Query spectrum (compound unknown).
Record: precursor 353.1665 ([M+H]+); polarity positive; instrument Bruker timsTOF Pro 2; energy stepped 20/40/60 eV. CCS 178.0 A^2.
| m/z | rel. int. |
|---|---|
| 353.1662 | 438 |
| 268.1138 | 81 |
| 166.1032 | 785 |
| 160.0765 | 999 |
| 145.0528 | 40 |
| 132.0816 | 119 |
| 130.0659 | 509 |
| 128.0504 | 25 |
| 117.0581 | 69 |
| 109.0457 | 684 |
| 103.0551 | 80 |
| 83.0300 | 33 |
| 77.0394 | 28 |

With [M+H]+ as the ion type, we get M = 353.1665 - 1.0073 = 352.1592.
Accurate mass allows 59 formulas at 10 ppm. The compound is C21H21FN2O2 (+1.5 ppm, 12 rings plus double bonds).
Fragment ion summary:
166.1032 C10H13FN+, loss of C11H9NO2
145.0528 C9H7NO+, loss of C12H15FNO
109.0457 C7H6F+, loss of C14H16N2O2; fluorobenzyl
Give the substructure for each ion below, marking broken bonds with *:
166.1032 *N(Cc1ccccc1F)C1CC1
145.0528 *c1c[nH]c2cccc(OC)c12
109.0457 *Cc1ccccc1F
Correct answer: COc1cccc2[nH]cc(CC(=O)N(Cc3ccccc3F)C3CC3)c12 with formula C21H21FN2O2
